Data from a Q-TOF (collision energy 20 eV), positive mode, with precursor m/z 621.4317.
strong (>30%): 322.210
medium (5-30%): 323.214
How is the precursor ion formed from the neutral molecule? [2M+Na]+
Neutral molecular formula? C15H29N3O3
Rings/DBs: 3
